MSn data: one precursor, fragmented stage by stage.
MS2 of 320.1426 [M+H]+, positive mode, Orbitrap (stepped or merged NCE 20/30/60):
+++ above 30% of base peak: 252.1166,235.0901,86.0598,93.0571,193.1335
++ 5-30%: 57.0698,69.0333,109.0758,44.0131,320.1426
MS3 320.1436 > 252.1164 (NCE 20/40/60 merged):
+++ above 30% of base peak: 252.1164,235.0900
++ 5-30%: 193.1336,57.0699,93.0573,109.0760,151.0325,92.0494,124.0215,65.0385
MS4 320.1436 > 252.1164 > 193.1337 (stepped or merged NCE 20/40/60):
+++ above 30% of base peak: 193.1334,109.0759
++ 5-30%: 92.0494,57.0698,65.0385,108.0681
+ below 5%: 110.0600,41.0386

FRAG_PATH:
C16H22N3O2S+ -(C4H4O)-> C12H18N3OS+ -(CHNS)-> C11H17N2O+
1. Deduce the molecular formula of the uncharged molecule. C16H21N3O2S
2. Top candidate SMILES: CC(C)CC(=O)Nc1ccc(NC(=S)NC(=O)C2CC2)cc1
